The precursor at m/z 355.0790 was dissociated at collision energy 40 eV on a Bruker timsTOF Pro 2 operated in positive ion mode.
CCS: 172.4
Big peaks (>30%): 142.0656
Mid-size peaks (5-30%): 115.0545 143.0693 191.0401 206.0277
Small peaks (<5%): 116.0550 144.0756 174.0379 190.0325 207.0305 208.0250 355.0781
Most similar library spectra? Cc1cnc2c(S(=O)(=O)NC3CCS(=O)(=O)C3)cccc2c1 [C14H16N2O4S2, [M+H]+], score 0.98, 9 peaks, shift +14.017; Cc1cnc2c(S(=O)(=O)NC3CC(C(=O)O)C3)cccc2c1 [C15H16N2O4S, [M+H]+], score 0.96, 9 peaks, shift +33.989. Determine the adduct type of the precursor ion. [M+H]+. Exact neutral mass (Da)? 354.0708. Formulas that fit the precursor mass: C12H11FN6O6 (-1.9 ppm), C8H20Cl2N4O7 (+2.3 ppm), C15H18N2O4S2 (+2.6 ppm), C12H17ClF2N4O2S (-3.3 ppm), C16H17ClFN2O2P (+4.8 ppm); 136 CHNOPSFCl formulas within 10 ppm. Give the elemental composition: C15H18N2O4S2. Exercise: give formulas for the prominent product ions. 206.0277 C10H8NO2S+; 142.0656 C10H8N+. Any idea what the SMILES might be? Cc1cnc2c(S(=O)(=O)NCC3CCS(=O)(=O)C3)cccc2c1. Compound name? N-[(1,1-dioxo-1lambda6-thiolan-3-yl)methyl]-3-methylquinoline-8-sulfonamide.
